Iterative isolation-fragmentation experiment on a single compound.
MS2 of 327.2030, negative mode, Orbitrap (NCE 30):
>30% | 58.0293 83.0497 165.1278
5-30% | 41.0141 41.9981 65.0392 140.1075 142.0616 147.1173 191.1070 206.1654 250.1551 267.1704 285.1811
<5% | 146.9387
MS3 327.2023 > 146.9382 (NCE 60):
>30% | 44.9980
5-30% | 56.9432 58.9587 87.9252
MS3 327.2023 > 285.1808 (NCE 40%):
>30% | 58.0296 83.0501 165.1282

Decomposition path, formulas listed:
C15H27N4O4- -(CH2N2)-> C14H25N2O4-
{"adduct": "[M-H]-", "formula": "C15H28N4O4", "class": "Carboxylic acids and derivatives / Amino acids, peptides, and analogues", "smiles": "CCC(CC)C(NC(C)=O)C1C(N=C(N)N)CC(C(=O)O)C1O", "name": "Peramivir"}
